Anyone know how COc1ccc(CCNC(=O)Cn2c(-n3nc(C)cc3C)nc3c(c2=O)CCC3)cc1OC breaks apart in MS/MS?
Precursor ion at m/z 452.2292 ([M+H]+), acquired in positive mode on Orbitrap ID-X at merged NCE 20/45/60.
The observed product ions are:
strong (>30%): 452.2287 231.1241 109.0757 243.1242
medium (5-30%): 271.1192 97.0756 165.0909 135.0550
